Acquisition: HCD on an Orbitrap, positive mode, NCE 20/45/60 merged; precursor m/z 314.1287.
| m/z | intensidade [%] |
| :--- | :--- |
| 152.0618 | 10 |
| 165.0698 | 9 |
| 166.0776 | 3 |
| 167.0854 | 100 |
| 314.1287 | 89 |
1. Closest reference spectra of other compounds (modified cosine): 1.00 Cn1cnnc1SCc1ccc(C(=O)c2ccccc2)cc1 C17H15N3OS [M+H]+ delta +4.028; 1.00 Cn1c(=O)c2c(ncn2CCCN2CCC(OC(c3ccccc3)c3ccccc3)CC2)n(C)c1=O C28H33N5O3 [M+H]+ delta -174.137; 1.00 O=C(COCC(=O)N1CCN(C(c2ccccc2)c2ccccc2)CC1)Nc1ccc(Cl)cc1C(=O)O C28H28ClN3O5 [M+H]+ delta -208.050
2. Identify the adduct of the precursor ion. [M+H]+
3. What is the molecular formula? C20H15N3O
4. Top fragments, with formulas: 167.0854 C13H11+; 166.0776 C13H10+; 165.0698 C13H9+; 152.0618 C12H8+
5. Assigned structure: c1ccccc1-c1ccc(C(=O)Cn2nnc3ccccc32)cc1
